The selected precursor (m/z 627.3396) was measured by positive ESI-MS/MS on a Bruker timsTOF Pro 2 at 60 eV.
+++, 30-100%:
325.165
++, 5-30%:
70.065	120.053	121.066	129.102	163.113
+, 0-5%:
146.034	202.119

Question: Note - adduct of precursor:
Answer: [2M+Na]+
Question: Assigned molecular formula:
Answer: C16H22N4O2
Question: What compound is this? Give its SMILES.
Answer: COc1ccc(C(NC(=O)Nc2ccn(C)n2)C(C)C)cc1
Question: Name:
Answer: 1-[1-(4-methoxyphenyl)-2-methylpropyl]-3-(1-methyl-1H-pyrazol-3-yl)urea
